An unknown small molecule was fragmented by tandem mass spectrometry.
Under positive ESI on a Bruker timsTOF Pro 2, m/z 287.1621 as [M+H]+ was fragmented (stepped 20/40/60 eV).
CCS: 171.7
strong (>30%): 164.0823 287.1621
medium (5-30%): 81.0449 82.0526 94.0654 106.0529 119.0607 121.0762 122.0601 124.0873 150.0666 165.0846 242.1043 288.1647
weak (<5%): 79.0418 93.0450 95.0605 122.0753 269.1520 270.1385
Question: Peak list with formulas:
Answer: 164.0823 C8H10N3O+; 150.0666 C7H8N3O+; 124.0873 C6H10N3+; 121.0762 C7H9N2+; 82.0526 C4H6N2+
Question: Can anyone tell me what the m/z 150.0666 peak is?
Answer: C7H8N3O+
Question: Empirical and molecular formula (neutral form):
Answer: C14H18N6O
Question: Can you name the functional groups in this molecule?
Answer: amide; aniline nitrogen; imidazole
Question: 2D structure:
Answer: n1ccn2c1CCC(NC(=O)c1ccc(N(C)C)nn1)C2
